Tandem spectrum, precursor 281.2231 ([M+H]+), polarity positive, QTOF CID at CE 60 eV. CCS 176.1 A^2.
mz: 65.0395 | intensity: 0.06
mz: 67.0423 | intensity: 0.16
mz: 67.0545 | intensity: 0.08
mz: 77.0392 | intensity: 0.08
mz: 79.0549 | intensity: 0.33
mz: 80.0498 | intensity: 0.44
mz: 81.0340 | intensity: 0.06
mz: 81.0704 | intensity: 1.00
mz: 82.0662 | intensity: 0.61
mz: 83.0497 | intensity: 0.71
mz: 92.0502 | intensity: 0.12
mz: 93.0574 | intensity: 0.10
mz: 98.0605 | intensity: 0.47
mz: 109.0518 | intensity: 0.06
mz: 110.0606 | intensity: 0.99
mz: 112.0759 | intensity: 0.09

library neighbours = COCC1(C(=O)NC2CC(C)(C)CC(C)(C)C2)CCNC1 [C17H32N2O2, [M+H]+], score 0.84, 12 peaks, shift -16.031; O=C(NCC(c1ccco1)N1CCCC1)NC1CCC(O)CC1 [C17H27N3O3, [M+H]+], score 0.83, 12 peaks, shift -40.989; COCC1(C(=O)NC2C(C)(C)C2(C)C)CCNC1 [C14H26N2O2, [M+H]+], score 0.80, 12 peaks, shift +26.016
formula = C16H28N2O2
fragments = 110.0606 C6H8NO+; 98.0605 C5H8NO+; 83.0497 C5H7O+; 82.0662 C5H8N+; 81.0704 C6H9+; 80.0498 C5H6N+; 79.0549 C6H7+; 67.0423 C4H5N+
rdbe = 4
smiles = COCC1(C(=O)NC2CCC3CCCC3C2)CCNC1
